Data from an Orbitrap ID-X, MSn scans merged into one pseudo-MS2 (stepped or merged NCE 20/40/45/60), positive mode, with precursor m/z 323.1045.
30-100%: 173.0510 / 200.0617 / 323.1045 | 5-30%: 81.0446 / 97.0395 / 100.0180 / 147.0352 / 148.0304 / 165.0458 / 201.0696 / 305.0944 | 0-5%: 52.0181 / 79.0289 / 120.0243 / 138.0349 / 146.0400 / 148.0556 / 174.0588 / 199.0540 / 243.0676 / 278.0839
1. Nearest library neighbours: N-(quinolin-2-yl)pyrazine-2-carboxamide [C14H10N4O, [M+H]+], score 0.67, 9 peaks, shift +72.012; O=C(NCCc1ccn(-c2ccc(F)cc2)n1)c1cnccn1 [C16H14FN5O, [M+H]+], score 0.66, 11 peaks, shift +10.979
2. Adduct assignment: [M+H]+
3. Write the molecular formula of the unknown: C16H11FN6O
4. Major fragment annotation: 305.0944 C16H10FN6+; 200.0617 C11H7FN3+; 81.0446 C4H5N2+; 79.0289 C4H3N2+
5. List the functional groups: amide; benzene ring; aryl fluoride
6. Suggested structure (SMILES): O=C(NNc1nc2cc(F)ccc2n2cccc12)c1cnccn1
